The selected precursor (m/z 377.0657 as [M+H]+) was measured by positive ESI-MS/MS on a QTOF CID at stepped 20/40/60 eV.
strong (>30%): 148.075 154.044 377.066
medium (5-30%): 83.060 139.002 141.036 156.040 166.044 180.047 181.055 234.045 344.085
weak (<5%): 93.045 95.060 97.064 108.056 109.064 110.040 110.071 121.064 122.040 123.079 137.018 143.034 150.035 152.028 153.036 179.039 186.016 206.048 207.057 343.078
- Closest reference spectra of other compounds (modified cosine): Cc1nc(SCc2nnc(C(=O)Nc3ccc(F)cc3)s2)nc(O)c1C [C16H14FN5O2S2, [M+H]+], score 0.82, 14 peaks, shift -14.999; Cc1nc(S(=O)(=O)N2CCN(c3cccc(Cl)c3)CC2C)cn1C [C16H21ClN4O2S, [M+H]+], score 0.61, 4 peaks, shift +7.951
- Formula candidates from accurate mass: C15H13FN6OS2 (+2.1 ppm), C20H10F2N4S (-2.7 ppm), C10H18Cl2N4O7 (+8.4 ppm); 176 CHNOPSFCl formulas within 10 ppm
- What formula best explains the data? C15H13FN6OS2
- Assign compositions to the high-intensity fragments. 152.028 C6H6N3S+, 110.040 C6H5FN+, 93.045 C5H5N2+
- How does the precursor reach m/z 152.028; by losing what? C9H8FN3OS
- Unsaturation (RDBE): 12
- Inferred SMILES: Cc1cc(N)nc(SCc2nnc(C(=O)Nc3ccc(F)cc3)s2)n1
- Annotated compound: 5-{[(4-amino-6-methylpyrimidin-2-yl)sulfanyl]methyl}-N-(4-fluorophenyl)-1,3,4-thiadiazole-2-carboxamide
